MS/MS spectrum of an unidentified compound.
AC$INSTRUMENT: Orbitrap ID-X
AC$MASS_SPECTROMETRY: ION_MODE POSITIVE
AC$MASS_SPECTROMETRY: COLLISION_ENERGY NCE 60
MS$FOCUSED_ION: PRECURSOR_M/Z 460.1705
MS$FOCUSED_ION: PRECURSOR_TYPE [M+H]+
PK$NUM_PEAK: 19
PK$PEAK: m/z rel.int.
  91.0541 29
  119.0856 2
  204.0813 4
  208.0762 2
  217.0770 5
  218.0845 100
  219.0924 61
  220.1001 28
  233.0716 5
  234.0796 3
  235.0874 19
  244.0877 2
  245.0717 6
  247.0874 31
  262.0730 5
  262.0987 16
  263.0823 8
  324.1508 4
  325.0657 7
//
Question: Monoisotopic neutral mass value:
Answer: 459.1617
Question: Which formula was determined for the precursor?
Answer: C26H26N3O3S+
Question: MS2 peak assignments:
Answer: 324.1508 C22H18N3+, 262.0987 C16H12N3O+, 247.0874 C16H11N2O+, 245.0717 C16H9N2O+, 219.0924 C15H11N2+, 217.0770 C15H9N2+, 204.0813 C15H10N+, 91.0541 C7H7+
Question: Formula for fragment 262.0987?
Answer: C16H12N3O+
Question: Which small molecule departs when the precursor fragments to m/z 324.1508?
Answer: C4H8O3S
Question: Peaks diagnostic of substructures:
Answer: 91.0541 = benzyl/tropylium
Question: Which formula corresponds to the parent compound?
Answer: C26H25N3O3S
Question: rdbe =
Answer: 16
Question: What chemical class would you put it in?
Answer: Quinolines and derivatives / Phenylquinolines
Question: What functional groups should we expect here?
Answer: amide, aniline nitrogen, sulfonamide, benzene ring, pyridine
Question: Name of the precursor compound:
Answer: Pavinetant
Question: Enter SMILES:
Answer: CCC(NC(=O)c1c(NS(C)(=O)=O)c(-c2ccccc2)nc2ccccc12)c1ccccc1
